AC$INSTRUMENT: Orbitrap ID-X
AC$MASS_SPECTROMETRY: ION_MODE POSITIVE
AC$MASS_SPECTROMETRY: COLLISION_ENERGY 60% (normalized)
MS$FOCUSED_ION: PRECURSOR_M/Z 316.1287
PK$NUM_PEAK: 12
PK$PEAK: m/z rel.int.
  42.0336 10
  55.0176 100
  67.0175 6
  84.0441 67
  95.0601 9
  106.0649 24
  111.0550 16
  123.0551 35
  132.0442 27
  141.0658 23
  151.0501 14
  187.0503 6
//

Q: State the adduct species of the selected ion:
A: [M+H]+
Q: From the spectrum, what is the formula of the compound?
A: C16H17N3O4
Q: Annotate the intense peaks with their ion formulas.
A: 132.0442 C8H6NO+, 123.0551 C6H7N2O+, 111.0550 C5H7N2O+, 106.0649 C7H8N+, 55.0176 C3H3O+
Q: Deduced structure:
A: CCOC(=O)c1ccccc1NC(=O)Cn1cnc(C)cc1=O
